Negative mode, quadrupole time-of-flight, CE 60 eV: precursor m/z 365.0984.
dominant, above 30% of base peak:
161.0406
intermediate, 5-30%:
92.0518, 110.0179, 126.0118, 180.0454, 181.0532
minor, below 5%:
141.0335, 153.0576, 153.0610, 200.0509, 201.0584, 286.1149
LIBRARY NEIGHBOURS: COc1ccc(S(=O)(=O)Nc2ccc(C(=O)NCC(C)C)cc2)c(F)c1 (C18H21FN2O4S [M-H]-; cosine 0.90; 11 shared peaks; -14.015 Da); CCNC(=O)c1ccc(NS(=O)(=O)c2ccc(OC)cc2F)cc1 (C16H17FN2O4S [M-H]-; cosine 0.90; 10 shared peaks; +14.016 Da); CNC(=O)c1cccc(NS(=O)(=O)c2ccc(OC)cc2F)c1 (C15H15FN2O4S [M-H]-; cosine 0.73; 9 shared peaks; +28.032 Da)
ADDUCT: [M-H]-
CANDIDATE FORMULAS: C10H19N6O7P (+1.1 ppm), C15H13F3N6O2 (+1.3 ppm), C17H19FN2O4S (+2.0 ppm), C9H24ClFN6O2S2 (-4.9 ppm), C10H19F4N4O4P (-6.4 ppm); 133 CHNOPSFCl formulas within 10 ppm
FORMULA: C17H19FN2O4S
FRAGMENTS: 110.0179 C6H3FO-
RDBE: 9
GROUPS: amide, methoxy, aniline nitrogen, sulfonamide, benzene ring, aryl fluoride
SMILES: O=S(=O)(Nc1ccc(C(=O)NC(C)C)cc1)c1ccc(OC)cc1F
